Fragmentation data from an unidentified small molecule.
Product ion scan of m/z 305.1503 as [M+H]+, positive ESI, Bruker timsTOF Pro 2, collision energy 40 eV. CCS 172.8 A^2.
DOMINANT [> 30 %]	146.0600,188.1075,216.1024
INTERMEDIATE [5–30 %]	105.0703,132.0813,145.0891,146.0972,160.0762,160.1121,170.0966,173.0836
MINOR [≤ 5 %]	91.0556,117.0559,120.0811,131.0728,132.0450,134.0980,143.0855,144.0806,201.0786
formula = C16H20N2O4
smiles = Cc1ccc(N2CCC(C(=O)N(C)CC(=O)O)C2=O)cc1C
name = 2-{1-[1-(3,4-dimethylphenyl)-2-oxopyrrolidin-3-yl]-N-methylformamido}acetic acid
